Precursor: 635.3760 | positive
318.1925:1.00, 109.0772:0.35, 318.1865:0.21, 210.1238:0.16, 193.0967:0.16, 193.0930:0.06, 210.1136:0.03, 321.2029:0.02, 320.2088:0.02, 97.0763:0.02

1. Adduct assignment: [2M+H]+
2. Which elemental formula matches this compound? C16H23N5O2
3. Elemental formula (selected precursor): C32H47N10O4+
4. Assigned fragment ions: 318.1925 C16H24N5O2+; 210.1238 C10H16N3O2+; 193.0967 C10H13N2O2+; 109.0772 C6H9N2+
5. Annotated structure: C(=O)(NCc1c[nH]c(CC)n1)c1nn(C)c2c1CC(C)OC2C
6. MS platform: Bruker timsTOF Pro 2
7. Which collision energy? 20/40/60 eV combined
8. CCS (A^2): 260.6
